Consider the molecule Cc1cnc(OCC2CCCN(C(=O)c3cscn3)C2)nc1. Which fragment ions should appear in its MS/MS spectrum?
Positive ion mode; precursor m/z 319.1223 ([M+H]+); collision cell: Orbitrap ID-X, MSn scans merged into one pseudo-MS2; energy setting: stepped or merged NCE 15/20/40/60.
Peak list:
MZ	rel_int	Annotation
44.9794	53
56.9793	285
81.0696	73	C6H9+
111.9850	747	C4H2NOS+
129.0115	30	C4H5N2OS+
129.9954	613
141.0115	81	C5H5N2OS+
155.0271	80	C6H7N2OS+
209.0742	1000	C10H13N2OS+
319.1225	59	C15H19N4O2S+
